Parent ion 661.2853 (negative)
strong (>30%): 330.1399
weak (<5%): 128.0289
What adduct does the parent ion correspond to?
[2M-H]-
Write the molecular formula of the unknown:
C16H21N5OS
Putative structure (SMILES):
CCc1nnc(NC(=O)NC2CCN(C)C2c2ccccc2)s1
Instrument:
Bruker timsTOF Pro 2
CE:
20 eV
CCS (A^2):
262.5
